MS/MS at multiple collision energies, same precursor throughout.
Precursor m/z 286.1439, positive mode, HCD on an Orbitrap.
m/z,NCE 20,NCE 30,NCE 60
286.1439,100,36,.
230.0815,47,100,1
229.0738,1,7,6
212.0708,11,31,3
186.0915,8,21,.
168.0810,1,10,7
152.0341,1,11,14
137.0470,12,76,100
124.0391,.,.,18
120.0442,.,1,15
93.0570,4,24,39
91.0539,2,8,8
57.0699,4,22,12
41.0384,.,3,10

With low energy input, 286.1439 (C17H20NO3+) is the prominent product ion; with high energy input, 137.0470 (C7H7NO2+) is.
Which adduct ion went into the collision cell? [M+H]+
Fragment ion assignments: 230.0815 C13H12NO3+, 212.0708 C13H10NO2+, 186.0915 C12H12NO+, 168.0810 C12H10N+, 152.0341 C7H6NO3+, 137.0470 C7H7NO2+, 124.0391 C6H6NO2+, 120.0442 C7H6NO+
Which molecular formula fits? C17H19NO3
Q: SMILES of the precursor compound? CCCCNc1cc(C(=O)O)ccc1Oc1ccccc1
